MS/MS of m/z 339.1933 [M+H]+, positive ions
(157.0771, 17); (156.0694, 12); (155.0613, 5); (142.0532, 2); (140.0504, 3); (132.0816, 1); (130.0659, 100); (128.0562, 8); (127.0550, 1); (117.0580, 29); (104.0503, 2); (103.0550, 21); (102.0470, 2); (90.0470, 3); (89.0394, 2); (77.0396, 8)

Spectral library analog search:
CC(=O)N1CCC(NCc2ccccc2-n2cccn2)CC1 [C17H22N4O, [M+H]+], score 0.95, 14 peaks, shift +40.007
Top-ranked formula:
C18H22N6O
Peak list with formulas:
157.0771 C10H9N2+; 156.0694 C10H8N2+; 155.0613 C10H7N2+; 140.0504 C10H6N+; 77.0396 C6H5+
Telltale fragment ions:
77.0396 = phenyl
Can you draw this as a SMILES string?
c1cccc(-n2nccc2CN2CC(OC)C(c3cn(C)nn3)C2)c1
Instrument:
Bruker timsTOF Pro 2
CE:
60 eV
CCS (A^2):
177.4
